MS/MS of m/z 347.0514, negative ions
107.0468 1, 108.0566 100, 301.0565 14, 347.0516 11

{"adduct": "[M-H]-", "formula": "C15H17BrN4O", "rdbe": "9", "groups": "amide, benzene ring, aryl bromide", "smiles": "Cc1cc(Br)cc(C(=O)NCCn2cnnc2C2CC2)c1", "name": "3-bromo-N-[2-(3-cyclopropyl-4H-1,2,4-triazol-4-yl)ethyl]-5-methylbenzamide", "instrument": "Bruker timsTOF Pro 2", "collision_energy": "stepped 20/40/60 eV", "ccs": "180.0"}
